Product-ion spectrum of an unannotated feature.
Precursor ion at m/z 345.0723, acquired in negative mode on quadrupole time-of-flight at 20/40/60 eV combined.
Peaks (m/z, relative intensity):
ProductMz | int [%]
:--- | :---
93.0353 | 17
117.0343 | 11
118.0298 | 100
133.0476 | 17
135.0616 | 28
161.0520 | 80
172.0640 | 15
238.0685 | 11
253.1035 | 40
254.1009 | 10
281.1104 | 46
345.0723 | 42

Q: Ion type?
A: [M-H]-
Q: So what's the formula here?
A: C17H15FN2O3S
Q: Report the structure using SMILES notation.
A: c1ccc2onc(CS(=O)(=O)NC3CC3c3ccc(F)cc3)c2c1
